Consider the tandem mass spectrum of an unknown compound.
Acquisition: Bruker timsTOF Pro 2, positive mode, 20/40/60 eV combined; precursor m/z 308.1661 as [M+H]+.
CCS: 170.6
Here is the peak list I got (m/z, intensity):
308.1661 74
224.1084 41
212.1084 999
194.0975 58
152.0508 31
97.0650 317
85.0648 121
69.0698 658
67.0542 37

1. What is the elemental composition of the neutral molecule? C17H22FNO3
2. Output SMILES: O=C(Nc1cc(F)ccc1OCC1CCCO1)C1CCCC1
